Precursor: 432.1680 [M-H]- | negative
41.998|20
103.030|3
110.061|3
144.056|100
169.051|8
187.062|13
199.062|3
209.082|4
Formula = C23H23N5O4
Fragments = 187.062 C9H7N4O-; 110.061 C6H8NO-; 41.998 CNO-
Rdbe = 15
Name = N-[(2H-1,3-BENZODIOXOL-5-YL)METHYL]-1-[5-(PYRIDIN-4-YL)-1H-PYRAZOLE-3-CARBONYL]PIPERIDINE-3-CARBOXAMIDE
Smiles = O=C(NCc1ccc2c(c1)OCO2)C1CCCN(C(=O)c2cc(-c3ccncc3)n[nH]2)C1
Instrument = Orbitrap ID-X
Collision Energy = 60% (normalized)
